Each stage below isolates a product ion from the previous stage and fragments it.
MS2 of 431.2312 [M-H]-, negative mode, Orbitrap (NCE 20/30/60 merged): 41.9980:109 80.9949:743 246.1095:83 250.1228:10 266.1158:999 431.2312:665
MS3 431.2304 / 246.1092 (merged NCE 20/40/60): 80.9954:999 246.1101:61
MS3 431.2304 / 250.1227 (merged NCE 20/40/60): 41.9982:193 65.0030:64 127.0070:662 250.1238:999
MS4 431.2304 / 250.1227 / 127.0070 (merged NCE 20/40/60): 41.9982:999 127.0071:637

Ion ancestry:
C22H31F4N2O2-, minus C10H15NO2 gives C12H16F4N-
{"formula": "C22H32F4N2O2", "smiles": "FC(F)(C(=O)NC(C)C1CC2CCC1C2)C(F)(F)C(=O)NC(C)C1CC2CCC1C2"}
